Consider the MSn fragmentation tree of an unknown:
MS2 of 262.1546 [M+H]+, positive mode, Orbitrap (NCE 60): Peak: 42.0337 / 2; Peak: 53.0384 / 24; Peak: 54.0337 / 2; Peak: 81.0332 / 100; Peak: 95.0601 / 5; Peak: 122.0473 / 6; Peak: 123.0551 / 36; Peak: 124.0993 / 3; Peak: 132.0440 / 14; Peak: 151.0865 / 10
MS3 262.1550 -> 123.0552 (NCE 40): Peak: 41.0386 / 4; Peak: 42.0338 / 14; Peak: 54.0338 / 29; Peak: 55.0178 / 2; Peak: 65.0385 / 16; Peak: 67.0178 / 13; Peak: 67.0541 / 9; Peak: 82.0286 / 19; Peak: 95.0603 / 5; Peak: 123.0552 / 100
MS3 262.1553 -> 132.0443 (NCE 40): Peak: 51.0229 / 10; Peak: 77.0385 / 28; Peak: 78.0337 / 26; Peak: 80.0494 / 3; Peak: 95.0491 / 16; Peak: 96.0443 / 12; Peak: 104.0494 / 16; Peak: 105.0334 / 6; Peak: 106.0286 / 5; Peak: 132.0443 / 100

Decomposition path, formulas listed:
C14H20N3O2+ -(C8H13NO)-> C6H7N2O+
C14H20N3O2+ -(C6H14N2O)-> C8H6NO+
1. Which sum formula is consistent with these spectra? C14H19N3O2
2. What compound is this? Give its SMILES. CCn1nc(C)c(C(=O)N(C)Cc2ccoc2)c1C
